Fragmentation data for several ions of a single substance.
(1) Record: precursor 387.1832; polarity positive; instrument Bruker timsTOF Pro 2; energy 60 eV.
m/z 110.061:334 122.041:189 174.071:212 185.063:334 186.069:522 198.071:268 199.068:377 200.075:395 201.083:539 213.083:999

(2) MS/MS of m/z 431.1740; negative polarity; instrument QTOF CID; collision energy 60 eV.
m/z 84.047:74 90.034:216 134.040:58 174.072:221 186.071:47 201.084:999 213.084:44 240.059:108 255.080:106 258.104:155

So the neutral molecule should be 386.1759 from 387.1832 as [M+H]+, 386.1758 from 431.1740 as [M+HCOO]-.
Question: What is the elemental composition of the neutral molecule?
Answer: C20H23FN4O3
Question: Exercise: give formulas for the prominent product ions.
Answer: from the [M+HCOO]- precursor, 240.059 C13H7FN3O-, 201.084 C12H10FN2-, 186.071 C12H9FN-, 90.034 C6H4N-, 84.047 C4H6NO-
Question: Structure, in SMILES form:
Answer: CN1C(=O)CC(CNC(=O)C2CCCO2)C1c1cnn(-c2ccc(F)cc2)c1
